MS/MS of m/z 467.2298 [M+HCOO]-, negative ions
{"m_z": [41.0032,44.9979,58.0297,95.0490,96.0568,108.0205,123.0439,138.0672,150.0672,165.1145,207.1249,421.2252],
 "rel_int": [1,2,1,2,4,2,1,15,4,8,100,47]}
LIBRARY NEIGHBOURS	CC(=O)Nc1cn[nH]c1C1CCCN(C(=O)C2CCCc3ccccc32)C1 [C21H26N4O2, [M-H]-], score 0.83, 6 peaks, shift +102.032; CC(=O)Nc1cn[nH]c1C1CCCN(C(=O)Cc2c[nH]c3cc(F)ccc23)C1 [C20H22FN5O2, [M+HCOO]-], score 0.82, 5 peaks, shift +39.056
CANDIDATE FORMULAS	C24H30N4O3 (-0.5 ppm), C14H28F2N10O3 (+0.5 ppm), C12H33F2N8O4P (-3.4 ppm), C21H37ClF2N2S (-4.3 ppm), C14H31FN10O2S (-4.8 ppm); 40 CHNOPSFCl formulas within 5 ppm
FORMULA	C24H30N4O3
NEUTRAL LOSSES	CH2O2 (formic acid from the adduct) to 421.2252
GROUPS	amide; benzene ring; piperidine; furan; pyrazole
SMILES	CC(=O)Nc1cn[nH]c1C1CCCN(C(=O)Cc2coc3cc(C)c(C(C)C)cc23)C1
INSTRUMENT	Orbitrap ID-X, MSn scans merged into one pseudo-MS2
COLLISION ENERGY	stepped or merged NCE 15/20/40/60
